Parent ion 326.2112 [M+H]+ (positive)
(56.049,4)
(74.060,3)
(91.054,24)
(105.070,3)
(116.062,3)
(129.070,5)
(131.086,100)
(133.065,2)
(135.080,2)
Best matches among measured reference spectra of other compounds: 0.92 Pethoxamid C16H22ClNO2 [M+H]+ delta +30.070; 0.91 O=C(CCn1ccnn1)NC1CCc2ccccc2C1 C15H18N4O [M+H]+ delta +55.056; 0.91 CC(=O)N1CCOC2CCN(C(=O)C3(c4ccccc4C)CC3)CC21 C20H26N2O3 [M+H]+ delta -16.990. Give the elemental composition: C21H27NO2. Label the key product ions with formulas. 131.086 C10H11+; 129.070 C10H9+; 105.070 C8H9+; 91.054 C7H7+; 56.049 C3H6N+. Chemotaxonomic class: Benzenoids > Tetralins. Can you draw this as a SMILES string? CCc1ccccc1OCC(O)CNC1CCCc2ccccc21. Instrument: Orbitrap ID-X. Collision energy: 60% (normalized).
